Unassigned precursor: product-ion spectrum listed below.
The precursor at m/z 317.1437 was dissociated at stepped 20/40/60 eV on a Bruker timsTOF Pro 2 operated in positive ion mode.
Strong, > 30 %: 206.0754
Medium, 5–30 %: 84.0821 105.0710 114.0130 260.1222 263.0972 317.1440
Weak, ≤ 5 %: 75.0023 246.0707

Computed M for [M+H]+: 317.1437 - 1.0073 = 316.1364
Of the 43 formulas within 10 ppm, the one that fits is C16H20N4OS (+2.0 ppm, RDBE 9).
Candidate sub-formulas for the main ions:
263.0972 C12H15N4OS+, loss of C4H6
246.0707 C12H12N3OS+, loss of C4H9N
206.0754 C10H12N3S+, loss of C6H9NO
114.0130 C3H4N3S+, loss of C13H17NO
105.0710 C8H9+, loss of C8H12N4OS
84.0821 C5H10N+, loss of C11H11N3OS
Substructure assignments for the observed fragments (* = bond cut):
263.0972 *NCC(=O)Nc1nnc(Cc2ccc(C)cc2)s1
246.0707 *CC(=O)Nc1nnc(Cc2ccc(C)cc2)s1
206.0754 *Nc1nnc(Cc2ccc(C)cc2)s1
114.0130 *Cc1nnc(N*)s1
Taken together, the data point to 2-[(cyclopropylmethyl)amino]-N-{5-[(4-methylphenyl)methyl]-1,3,4-thiadiazol-2-yl}acetamide (C16H20N4OS; Cc1ccc(Cc2nnc(NC(=O)CNCC3CC3)s2)cc1).
